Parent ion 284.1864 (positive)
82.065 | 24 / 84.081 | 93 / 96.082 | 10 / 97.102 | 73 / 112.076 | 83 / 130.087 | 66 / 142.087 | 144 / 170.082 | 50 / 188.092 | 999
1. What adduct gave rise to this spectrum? [M+H]+
2. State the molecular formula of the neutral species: C15H25NO4
3. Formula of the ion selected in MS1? C15H26NO4+
4. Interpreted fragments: 188.092 C8H14NO4+, 170.082 C8H12NO3+, 142.087 C7H12NO2+, 130.087 C6H12NO2+, 112.076 C6H10NO+, 97.102 C7H13+, 84.081 C5H10N+
5. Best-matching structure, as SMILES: CC1CCCCC1OCC(=O)N1CCC(C(=O)O)CC1
6. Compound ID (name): 1-{2-[(2-methylcyclohexyl)oxy]acetyl}piperidine-4-carboxylic acid
7. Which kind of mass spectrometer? Bruker timsTOF Pro 2
8. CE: stepped 20/40/60 eV
